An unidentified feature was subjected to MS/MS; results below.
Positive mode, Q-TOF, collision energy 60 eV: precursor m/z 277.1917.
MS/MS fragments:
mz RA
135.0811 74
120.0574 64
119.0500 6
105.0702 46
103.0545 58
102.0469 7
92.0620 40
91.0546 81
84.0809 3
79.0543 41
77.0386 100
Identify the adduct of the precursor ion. [M+H]+
MolecularFormula: C16H24N2O2
Proposed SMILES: COc1cc(CN2CCCCC2CC(N)=O)ccc1C
Chemical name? 2-{1-[(3-methoxy-4-methylphenyl)methyl]piperidin-2-yl}acetamide
